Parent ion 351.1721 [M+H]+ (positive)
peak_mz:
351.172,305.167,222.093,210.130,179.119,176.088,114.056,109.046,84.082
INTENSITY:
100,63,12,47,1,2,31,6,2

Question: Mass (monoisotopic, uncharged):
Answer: 350.1642
Question: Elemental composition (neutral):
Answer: C18H23FN2O4
Question: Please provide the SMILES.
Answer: O=C(O)C1CCC(C(=O)N2CCC(OCc3ccc(F)cc3)CC2)N1
Question: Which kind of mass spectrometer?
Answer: Bruker timsTOF Pro 2
Question: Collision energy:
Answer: 20 eV
Question: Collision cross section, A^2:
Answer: 173.1
